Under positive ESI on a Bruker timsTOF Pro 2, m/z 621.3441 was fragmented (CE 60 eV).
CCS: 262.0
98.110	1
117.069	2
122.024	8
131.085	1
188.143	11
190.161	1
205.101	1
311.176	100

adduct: [2M+H]+
formula: C19H22N2O2
groups: amide; benzene ring; pyridine; piperidine
smiles: c1cccc(CCC2CCN(C(=O)c3cc[nH]c(=O)c3)CC2)c1
